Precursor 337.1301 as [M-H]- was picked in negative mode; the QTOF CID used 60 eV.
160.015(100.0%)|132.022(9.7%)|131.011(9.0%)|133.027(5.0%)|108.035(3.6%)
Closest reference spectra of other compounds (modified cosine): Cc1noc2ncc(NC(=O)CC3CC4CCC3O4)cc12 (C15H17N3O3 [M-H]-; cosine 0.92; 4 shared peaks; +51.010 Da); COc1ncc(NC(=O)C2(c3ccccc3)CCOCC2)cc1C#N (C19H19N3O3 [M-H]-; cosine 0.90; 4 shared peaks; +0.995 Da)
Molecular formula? C18H18N4O3
Major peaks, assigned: 160.015 C7H2N3O2-, 132.022 C6H2N3O-
Inferred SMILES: CCCNC(=O)c1cccc(C(=O)Nc2cnc3onc(C)c3c2)c1
